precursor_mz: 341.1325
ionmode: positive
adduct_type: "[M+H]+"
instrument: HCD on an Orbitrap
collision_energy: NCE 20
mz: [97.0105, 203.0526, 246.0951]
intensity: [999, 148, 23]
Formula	C19H20N2O2S
Fragments	203.0526 C12H11OS+; 97.0105 C5H5S+
Groups	secondary amine; benzene ring; pyridine; thiophene
Smiles	c1ccc(OCCNCc2ccc(OCc3cccs3)cc2)nc1
